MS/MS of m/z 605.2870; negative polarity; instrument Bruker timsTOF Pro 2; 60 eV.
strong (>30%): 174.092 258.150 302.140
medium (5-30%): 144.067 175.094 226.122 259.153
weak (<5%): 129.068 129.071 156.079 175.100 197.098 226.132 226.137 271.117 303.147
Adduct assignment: [2M-H]-
Based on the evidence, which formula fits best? C17H21NO4
Label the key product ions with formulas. 302.140 C17H20NO4-; 258.150 C16H20NO2-; 174.092 C11H12NO-
Number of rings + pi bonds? 8
Which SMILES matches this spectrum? COC1(C(=O)O)CCN(C(=O)C2CCc3ccccc3C2)C1
